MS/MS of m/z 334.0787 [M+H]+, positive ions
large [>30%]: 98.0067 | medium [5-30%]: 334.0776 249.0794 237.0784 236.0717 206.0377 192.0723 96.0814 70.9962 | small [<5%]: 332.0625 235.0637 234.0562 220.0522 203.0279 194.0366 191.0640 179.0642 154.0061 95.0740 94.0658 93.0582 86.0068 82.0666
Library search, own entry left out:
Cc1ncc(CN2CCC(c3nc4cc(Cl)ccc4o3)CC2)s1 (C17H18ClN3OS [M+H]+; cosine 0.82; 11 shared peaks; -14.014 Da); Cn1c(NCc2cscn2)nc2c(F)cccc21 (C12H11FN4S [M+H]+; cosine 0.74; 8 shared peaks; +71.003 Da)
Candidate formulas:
C14H21ClNO2PS (-1.5 ppm), C10H18ClF2N3O3S (-3.4 ppm), C16H16ClN3OS (+3.5 ppm); 80 CHNOPSFCl formulas within 10 ppm
What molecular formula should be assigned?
C16H16ClN3OS
Top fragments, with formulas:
249.0794 C13H14ClN2O+; 237.0784 C12H14ClN2O+; 236.0717 C12H13ClN2O+; 98.0067 C4H4NS+; 96.0814 C6H10N+
2D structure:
Clc1ccc2oc(C3CCN(Cc4cscn4)CC3)nc2c1
Instrument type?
Bruker timsTOF Pro 2
Which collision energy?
40 eV
Collision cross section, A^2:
175.5
